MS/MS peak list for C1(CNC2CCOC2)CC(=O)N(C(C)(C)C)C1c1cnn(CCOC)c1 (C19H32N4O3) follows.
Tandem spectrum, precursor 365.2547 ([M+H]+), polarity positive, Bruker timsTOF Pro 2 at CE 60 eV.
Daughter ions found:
• 72.0810  37 C4H10N+
• 79.0544  18 C6H7+
• 80.0493  23 C5H6N+
• 81.0454  13 C4H5N2+
• 92.0498  23 C6H6N+
• 93.0580  14 C6H7N+
• 100.0758  25 C5H10NO+
• 106.0654  50 C7H8N+
• 107.0607  62 C6H7N2+
• 116.0504  14
• 118.0526  15 C7H6N2+
• 119.0610  30 C7H7N2+
• 121.0763  15 C7H9N2+
• 133.0765  100 C8H9N2+
• 135.0556  19 C7H7N2O+
• 135.0919  19 C8H11N2+
• 161.0710  39 C9H9N2O+
• 165.1025  66 C9H13N2O+
• 178.0982  15 C9H12N3O+
Collision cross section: 189.6
